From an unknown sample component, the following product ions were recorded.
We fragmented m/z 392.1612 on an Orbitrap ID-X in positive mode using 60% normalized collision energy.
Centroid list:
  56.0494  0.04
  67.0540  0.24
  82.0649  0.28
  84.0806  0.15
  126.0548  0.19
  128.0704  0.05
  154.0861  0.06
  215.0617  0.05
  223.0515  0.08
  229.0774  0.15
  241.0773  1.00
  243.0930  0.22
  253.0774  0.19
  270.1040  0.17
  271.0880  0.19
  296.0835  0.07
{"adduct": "[M+H]+", "formula": "C19H22FN3O5", "smiles": "CCOC(=O)N1CCC(Nc2c(C(=O)OC)c(=O)[nH]c3ccc(F)cc23)CC1", "name": "METHYL 4-{[1-(ETHOXYCARBONYL)PIPERIDIN-4-YL]AMINO}-6-FLUORO-2-OXO-1,2-DIHYDROQUINOLINE-3-CARBOXYLATE"}
